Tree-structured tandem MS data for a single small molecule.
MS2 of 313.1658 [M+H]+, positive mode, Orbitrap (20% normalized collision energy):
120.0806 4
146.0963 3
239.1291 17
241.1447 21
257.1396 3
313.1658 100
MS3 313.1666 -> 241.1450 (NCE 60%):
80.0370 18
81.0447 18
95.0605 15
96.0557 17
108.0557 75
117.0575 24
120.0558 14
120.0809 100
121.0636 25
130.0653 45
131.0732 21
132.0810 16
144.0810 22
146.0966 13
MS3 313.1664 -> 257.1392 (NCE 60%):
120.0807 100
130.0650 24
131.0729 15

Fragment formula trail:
C17H21N4O2+ -(C3H4O2)-> C14H17N4+
C17H21N4O2+ -(C3H4O)-> C14H17N4O+
Formula: C17H20N4O2
Smiles: CCOC(=O)c1nccc(N2CCCC(c3ccncc3)C2)n1
